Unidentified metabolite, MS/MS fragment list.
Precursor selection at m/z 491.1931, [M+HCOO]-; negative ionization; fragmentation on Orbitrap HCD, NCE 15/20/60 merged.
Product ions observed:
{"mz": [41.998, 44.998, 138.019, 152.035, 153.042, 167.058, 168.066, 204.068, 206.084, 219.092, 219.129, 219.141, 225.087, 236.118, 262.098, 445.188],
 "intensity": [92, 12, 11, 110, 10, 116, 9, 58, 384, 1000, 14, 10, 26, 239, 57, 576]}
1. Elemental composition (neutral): C25H26N4O4
2. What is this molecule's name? 1-[2-(1H-INDOL-3-YL)-2-(PYRIDIN-3-YL)ETHYL]-3-(3,4,5-TRIMETHOXYPHENYL)UREA
3. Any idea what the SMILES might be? COc1cc(NC(=O)NCC(c2cccnc2)c2c[nH]c3ccccc23)cc(OC)c1OC
